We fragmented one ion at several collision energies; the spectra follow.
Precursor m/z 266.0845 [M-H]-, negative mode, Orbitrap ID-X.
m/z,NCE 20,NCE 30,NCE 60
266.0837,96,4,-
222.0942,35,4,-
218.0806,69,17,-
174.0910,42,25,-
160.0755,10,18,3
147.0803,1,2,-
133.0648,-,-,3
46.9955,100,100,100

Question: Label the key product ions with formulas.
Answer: 222.0942 C12H16NOS-; 218.0806 C12H12NO3-; 174.0910 C11H12NO-; 160.0755 C10H10NO-; 46.9955 CH3S-
Question: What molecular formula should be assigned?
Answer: C13H17NO3S
Question: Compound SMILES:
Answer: CSCCC(NC(=O)c1ccc(C)cc1)C(=O)O
Question: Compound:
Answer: methyl-N-(4-methylbenzoyl)homocysteine
